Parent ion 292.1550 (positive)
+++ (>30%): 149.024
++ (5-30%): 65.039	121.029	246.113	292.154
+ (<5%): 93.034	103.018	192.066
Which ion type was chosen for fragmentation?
[M+H]+
Which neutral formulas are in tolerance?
C13H22FNO5 (-1.6 ppm), C16H21NO4 (+2.3 ppm), C17H17N5 (-2.3 ppm), C10H22N5O3P (+5.8 ppm), C17H22FNS (+7.0 ppm); 17 CHNOPSFCl formulas within 10 ppm
Which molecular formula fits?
C16H21NO4
Compound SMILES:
CCOCC1CCCN(C(=O)c2ccc(C(=O)O)cc2)C1
MS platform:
Bruker timsTOF Pro 2
Energy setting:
20/40/60 eV combined
Collision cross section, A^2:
168.0
